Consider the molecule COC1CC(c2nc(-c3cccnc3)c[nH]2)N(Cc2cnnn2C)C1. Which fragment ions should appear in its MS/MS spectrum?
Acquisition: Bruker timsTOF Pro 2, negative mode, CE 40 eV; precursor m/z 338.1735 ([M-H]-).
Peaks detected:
144.0557 = 37 (C8H6N3-); 157.0631 = 100; 170.0729 = 65 (C10H8N3-); 183.0813 = 50; 184.0866 = 35 (C11H10N3-); 209.0832 = 40 (C12H9N4-); 221.0816 = 66 (C13H9N4-); 223.0971 = 47 (C13H11N4-)
